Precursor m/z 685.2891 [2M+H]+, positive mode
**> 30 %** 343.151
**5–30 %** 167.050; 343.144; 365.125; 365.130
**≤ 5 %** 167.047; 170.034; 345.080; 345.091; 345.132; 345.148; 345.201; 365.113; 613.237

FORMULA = C16H23FN2O3S
FRAGMENTS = 167.047 C4H11N2O3S+
SMILES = CC(NS(C)(=O)=O)C(=O)NC(c1cccc(F)c1)C1CCCC1
INSTRUMENT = Bruker timsTOF Pro 2
COLLISION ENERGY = 20 eV
CCS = 250.2
